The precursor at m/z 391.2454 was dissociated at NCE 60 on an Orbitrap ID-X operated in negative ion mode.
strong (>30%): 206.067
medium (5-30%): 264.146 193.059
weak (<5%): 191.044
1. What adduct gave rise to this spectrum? [M-H]-
2. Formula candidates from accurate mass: C18H36N2O7 (+1.1 ppm), C19H35ClF2N4 (+2.2 ppm), C19H32N6O3 (-2.3 ppm); 17 CHNOPSFCl formulas within 5 ppm
3. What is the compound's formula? C19H32N6O3
4. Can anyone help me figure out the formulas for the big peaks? 264.146 C12H18N5O2-; 206.067 C8H8N5O2-; 193.059 C7H7N5O2-; 191.044 C7H5N5O2-
5. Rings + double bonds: 7
6. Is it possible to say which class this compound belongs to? Purines and purine derivatives
7. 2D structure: CC(C)CCNC(=O)Cn1c(NCCC(C)C)nc2c1c(=O)n(C)c(=O)n2C
